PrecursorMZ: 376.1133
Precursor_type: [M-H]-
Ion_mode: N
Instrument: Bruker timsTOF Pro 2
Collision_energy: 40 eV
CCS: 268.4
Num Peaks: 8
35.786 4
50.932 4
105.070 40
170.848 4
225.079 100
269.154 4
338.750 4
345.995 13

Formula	C18H20FN3O3S
Fragments	105.070 C8H9-
Smiles	CC1Cc2cc(S(N)(=O)=O)ccc2N1C(=O)CN(C)c1ccccc1F
Name	1-{2-[(2-fluorophenyl)(methyl)amino]acetyl}-2-methyl-2,3-dihydro-1H-indole-5-sulfonamide
